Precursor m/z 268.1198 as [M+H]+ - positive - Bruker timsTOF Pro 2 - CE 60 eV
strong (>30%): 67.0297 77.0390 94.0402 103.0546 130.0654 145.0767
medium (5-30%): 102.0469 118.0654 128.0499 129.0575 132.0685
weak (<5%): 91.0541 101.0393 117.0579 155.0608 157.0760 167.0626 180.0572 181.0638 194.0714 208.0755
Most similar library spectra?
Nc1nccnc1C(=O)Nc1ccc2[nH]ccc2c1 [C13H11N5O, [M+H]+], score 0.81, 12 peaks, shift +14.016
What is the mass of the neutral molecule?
267.1120
Which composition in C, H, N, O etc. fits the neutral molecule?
C14H13N5O
Class-specific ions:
77.0390 = phenyl
Which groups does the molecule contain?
amide, benzene ring, indole
What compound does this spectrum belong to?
3-amino-N-(2-methyl-1H-indol-5-yl)pyrazine-2-carboxamide
2D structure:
Cc1cc2cc(NC(=O)c3nccnc3N)ccc2[nH]1
